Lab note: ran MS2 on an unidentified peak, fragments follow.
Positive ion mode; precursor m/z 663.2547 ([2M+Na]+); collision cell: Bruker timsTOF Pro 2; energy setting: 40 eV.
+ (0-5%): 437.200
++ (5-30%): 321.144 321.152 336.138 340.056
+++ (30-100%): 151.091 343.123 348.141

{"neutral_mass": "320.1336", "precursor_ion": "C34H36F4N4NaO4+", "formula": "C17H18F2N2O2", "rdbe": "9", "groups": "amide; methoxy; benzene ring; aryl fluoride", "smiles": "COCC(NC(=O)c1[nH]ccc1C1CC1)c1ccc(F)c(F)c1", "name": "3-cyclopropyl-N-[1-(3,4-difluorophenyl)-2-methoxyethyl]-1H-pyrrole-2-carboxamide"}
